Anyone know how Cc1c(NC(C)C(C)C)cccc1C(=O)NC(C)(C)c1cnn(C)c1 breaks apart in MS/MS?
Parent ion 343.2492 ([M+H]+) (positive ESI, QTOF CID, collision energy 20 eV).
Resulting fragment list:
strong (>30%): 123.092 [C7H11N2+]
medium (5-30%): 151.087 [C8H11N2O+] 273.172 [C15H21N4O+] 343.250 [C20H31N4O+]
weak (<5%): 221.165 [C13H21N2O+]
Collision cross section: 201.8
